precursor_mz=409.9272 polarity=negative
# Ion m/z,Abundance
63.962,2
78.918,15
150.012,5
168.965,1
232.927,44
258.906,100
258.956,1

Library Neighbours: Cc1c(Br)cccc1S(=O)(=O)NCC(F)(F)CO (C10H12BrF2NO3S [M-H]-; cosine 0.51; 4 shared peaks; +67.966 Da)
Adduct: [M-H]-
Formula: C14H10BrN3O3S2
Fragments: 258.906 C8H4BrO3S-; 232.927 C7H6BrO2S-; 78.918 Br-
Rdbe: 11
Smiles: C(=O)(CS(=O)(=O)c1ccc(Br)cc1)Nc1cccc2nsnc12
Instrument: Orbitrap ID-X
Collision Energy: NCE 30
